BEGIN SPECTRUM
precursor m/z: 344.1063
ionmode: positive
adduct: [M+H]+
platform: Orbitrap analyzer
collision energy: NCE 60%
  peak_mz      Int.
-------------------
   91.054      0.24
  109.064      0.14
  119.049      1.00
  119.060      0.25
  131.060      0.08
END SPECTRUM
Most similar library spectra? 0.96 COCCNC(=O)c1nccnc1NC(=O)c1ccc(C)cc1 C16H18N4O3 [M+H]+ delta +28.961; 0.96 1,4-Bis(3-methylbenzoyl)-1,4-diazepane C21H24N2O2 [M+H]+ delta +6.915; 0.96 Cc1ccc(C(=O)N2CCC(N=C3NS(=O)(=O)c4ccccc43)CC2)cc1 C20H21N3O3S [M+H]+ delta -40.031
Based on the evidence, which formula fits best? C17H17N3O3S
Key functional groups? amide, benzene ring
What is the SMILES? Cc1ccc(C(=O)NNC(=S)NC(=O)COc2ccccc2)cc1
